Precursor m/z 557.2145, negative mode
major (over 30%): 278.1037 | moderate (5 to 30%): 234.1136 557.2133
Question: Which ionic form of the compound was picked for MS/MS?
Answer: [2M-H]-
Question: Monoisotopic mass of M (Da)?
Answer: 279.1107
Question: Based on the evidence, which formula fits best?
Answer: C14H17NO5
Question: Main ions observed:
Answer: 278.1037 C14H16NO5-, 234.1136 C13H16NO3-
Question: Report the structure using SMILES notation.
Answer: O=C(O)c1ccc(C(=O)NC2CCCC3OCCC23)o1
Question: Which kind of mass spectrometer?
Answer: Bruker timsTOF Pro 2
Question: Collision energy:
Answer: 20 eV
Question: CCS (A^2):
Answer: 237.3
